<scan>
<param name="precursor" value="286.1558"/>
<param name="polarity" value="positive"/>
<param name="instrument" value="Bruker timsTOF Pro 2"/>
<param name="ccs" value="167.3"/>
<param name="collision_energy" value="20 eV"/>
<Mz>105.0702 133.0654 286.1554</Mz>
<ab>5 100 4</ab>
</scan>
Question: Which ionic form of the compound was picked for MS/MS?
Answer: [M+H]+
Question: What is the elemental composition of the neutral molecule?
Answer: C16H19N3O2
Question: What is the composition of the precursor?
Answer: C16H20N3O2+
Question: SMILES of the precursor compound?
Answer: Cc1noc(C2CCN(C(=O)c3cccc(C)c3C)C2)n1
